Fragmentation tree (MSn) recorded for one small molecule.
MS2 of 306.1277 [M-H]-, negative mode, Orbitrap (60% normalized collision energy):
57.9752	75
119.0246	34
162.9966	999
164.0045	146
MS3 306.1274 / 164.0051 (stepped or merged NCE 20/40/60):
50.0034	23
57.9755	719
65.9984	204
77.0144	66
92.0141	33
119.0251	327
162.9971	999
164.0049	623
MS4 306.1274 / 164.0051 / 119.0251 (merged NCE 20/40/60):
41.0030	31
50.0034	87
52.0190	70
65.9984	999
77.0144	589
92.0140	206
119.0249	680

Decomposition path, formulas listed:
C15H20N3O2S-, minus C8H16NO gives C7H4N2OS-, minus CHS gives C6H3N2O-
{"formula": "C15H21N3O2S", "class": "Benzimidazoles", "smiles": "CCOc1ccc2nc(SCCN3CCOCC3)[nH]c2c1", "name": "Fabomotizole"}
